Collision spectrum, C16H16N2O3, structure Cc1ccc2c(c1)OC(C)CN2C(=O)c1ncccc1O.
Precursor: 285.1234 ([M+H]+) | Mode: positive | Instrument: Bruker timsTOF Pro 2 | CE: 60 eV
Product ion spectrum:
| m/z | Relative | ion |
| --- | --- | --- |
| 77.0392 | 14 | C6H5+ |
| 79.0553 | 5 | C6H7+ |
| 91.0548 | 4 | C7H7+ |
| 94.0292 | 100 | C5H4NO+ |
| 94.0656 | 19 | C6H8N+ |
| 106.0654 | 7 | C7H8N+ |
| 107.0496 | 12 | C7H7O+ |
| 112.0396 | 5 |  |
| 120.0456 | 3 | C7H6NO+ |
| 122.0606 | 11 | C7H8NO+ |
| 123.0686 | 12 | C7H9NO+ |
| 130.0653 | 4 | C9H8N+ |
| 131.0730 | 3 | C9H9N+ |
| 134.0606 | 85 | C8H8NO+ |
| 148.0765 | 5 | C9H10NO+ |
| 164.1072 | 7 | C10H14NO+ |
CCS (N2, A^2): 161.1
